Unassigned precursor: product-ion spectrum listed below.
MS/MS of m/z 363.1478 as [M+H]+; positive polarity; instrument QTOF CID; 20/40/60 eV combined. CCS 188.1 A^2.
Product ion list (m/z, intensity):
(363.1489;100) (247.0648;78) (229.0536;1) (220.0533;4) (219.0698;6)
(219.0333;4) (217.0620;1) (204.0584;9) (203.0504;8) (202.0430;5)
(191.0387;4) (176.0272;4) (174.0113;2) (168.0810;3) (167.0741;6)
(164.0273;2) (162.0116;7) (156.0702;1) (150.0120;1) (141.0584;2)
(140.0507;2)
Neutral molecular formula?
C19H23ClN2O3
Compound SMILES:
COCC(C)(CCO)NC(=O)c1cc(C2CC2)nc2ccc(Cl)cc12
Can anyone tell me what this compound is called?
6-chloro-2-cyclopropyl-N-(4-hydroxy-1-methoxy-2-methylbutan-2-yl)quinoline-4-carboxamide
